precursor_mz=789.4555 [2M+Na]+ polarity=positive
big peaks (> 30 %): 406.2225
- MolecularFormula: C21H29N5O2
- For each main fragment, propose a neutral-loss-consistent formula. 406.2225 C21H29N5NaO2+
- Which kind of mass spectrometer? Bruker timsTOF Pro 2
- Energy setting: 20/40/60 eV combined
- Collision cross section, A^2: 282.7
